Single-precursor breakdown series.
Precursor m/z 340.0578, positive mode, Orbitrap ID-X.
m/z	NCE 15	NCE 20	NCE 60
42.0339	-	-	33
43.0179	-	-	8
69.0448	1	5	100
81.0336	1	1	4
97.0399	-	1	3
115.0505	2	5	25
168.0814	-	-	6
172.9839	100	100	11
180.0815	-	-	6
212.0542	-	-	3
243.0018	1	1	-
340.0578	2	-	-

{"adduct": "[M+H]+", "fragments": "172.9839 C5H5N2OS2+", "formula": "C17H13N3OS2", "smiles": "Cc1nnc(SCC(=O)n2c3ccccc3c3ccccc32)s1"}
